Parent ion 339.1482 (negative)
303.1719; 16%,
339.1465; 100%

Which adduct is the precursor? [M+Cl]-. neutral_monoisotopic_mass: 304.1787. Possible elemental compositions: C17H24N2O3 (+0.3 ppm), C10H24N8OS (-1.9 ppm), C11H25N6O2P (+3.7 ppm), C12H24F4N2O2 (+4.6 ppm); 7 CHNOPSFCl formulas within 5 ppm. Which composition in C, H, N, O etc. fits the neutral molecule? C17H24N2O3. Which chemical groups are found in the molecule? amide; methoxy; benzene ring. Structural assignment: COCCNC(=O)c1cccc(NC(=O)C2CCCCC2)c1. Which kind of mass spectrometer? Orbitrap ID-X. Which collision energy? NCE 15/20/60 merged.
